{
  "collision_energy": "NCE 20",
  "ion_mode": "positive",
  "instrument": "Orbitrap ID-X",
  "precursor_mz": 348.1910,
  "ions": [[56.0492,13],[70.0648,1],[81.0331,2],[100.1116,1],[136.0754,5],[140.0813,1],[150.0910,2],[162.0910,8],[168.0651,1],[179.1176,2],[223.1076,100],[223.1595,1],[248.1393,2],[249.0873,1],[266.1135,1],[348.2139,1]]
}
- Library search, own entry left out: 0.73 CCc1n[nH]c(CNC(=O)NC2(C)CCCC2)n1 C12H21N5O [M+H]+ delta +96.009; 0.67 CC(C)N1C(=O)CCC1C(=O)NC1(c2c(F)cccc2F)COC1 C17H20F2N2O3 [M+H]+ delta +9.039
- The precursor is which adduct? [M+H]+
- Which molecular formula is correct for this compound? C18H25N3O4
- Write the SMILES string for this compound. COc1ccc(N2CC(CNC(=O)NC3CCCCC3)OC2=O)cc1
